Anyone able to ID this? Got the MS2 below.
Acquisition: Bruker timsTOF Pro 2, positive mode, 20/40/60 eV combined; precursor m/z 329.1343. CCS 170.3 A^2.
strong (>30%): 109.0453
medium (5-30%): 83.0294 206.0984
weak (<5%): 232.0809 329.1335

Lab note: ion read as [M+H]+, so M = 329.1343 - 1.0073 = 328.1270 Da.
Mass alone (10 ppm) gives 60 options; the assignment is C15H21FN2O3S, error +4.1 ppm, RDBE 6.
How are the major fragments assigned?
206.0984 C12H13FNO+, loss of C3H9NO2S
109.0453 C7H6F+, loss of C8H16N2O3S; fluorobenzyl
Fragment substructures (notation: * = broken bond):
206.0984 *C(=O)N(Cc1ccccc1F)C1CCC1
109.0453 *Cc1ccccc1F
Structure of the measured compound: 1-cyclobutyl-1-[(2-fluorophenyl)methyl]-3-(2-methanesulfonylethyl)urea, C15H21FN2O3S, CS(=O)(=O)CCNC(=O)N(Cc1ccccc1F)C1CCC1.
